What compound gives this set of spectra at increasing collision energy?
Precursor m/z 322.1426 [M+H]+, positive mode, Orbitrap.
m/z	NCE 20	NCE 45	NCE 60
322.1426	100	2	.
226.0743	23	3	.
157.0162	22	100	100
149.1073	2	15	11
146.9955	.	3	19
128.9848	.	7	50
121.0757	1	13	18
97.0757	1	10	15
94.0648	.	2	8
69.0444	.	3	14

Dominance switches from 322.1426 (C15H21ClN5O+) to 157.0162 (C6H6ClN2O+) across the collision energy range.
Major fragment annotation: 226.0743 C10H13ClN3O+, 157.0162 C6H6ClN2O+, 149.1073 C9H13N2+, 128.9848 C4H2ClN2O+, 121.0757 C7H9N2+, 97.0757 C5H9N2+, 69.0444 C3H5N2+
Assigned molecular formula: C15H20ClN5O
What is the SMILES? CCn1nccc1C1CCCN1C(=O)c1c(Cl)cnn1CC
Compound: 5-[1-(4-CHLORO-1-ETHYL-1H-PYRAZOLE-5-CARBONYL)PYRROLIDIN-2-YL]-1-ETHYL-1H-PYRAZOLE
